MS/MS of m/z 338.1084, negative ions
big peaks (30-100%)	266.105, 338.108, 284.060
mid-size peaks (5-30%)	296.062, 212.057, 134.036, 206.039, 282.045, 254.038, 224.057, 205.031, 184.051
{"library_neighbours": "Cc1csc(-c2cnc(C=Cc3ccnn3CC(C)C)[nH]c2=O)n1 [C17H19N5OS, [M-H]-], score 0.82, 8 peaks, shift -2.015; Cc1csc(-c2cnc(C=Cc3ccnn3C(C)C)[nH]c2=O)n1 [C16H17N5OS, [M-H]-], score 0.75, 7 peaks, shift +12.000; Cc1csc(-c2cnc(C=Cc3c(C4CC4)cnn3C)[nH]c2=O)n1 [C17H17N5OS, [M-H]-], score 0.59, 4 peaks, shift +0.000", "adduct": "[M-H]-", "formula": "C17H17N5OS", "fragments": "296.062 C14H10N5OS-; 284.060 C13H10N5OS-; 282.045 C13H8N5OS-; 206.039 C9H8N3OS-; 205.031 C9H7N3OS-; 184.051 C10H6N3O-", "smiles": "Cc1csc(-c2cnc(C=Cc3ccnn3CC3CC3)[nH]c2=O)n1", "name": "2-{2-[1-(cyclopropylmethyl)-1H-pyrazol-5-yl]ethenyl}-5-(4-methyl-1,3-thiazol-2-yl)-3,4-dihydropyrimidin-4-one", "instrument": "Bruker timsTOF Pro 2", "collision_energy": "40 eV", "ccs": "200.6"}
